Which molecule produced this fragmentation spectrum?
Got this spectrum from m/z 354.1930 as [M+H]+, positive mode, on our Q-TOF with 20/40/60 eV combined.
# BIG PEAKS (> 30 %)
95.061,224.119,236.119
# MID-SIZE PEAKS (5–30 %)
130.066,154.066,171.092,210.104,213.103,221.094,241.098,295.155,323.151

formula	C19H23N5O2
smiles	CC(=O)NC(Cc1c[nH]c2ccccc12)C(=O)N(C)Cc1cnn(C)c1
name	2-acetamido-3-(1H-indol-3-yl)-N-methyl-N-[(1-methyl-1H-pyrazol-4-yl)methyl]propanamide
